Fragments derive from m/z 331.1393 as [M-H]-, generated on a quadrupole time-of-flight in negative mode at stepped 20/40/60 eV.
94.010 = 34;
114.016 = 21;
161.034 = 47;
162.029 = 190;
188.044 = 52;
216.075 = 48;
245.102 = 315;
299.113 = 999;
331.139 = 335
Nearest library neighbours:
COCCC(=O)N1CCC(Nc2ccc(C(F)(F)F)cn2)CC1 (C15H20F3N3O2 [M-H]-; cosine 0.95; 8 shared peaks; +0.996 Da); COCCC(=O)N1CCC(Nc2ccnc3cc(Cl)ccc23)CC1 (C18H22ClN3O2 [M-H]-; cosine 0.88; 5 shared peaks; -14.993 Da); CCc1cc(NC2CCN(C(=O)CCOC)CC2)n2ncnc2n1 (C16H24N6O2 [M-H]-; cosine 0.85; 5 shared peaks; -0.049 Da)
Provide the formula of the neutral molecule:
C14H19F3N4O2
What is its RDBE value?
6
What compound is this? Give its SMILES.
C1CC(Nc2ccc(C(F)(F)F)nn2)CCN1C(=O)CCOC
